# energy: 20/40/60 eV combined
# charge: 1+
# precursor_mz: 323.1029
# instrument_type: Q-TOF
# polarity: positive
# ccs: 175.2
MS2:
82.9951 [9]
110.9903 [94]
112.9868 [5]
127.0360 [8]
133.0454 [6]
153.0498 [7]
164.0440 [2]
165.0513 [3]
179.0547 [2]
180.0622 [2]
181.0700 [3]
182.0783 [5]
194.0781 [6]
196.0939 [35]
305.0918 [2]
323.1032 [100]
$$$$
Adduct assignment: [M+H]+. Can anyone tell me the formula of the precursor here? C16H17F2N2OS+. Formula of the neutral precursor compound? C16H16F2N2OS. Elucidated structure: CN1CCC(NC(=O)c2ccsc2)C1c1ccc(F)c(F)c1.
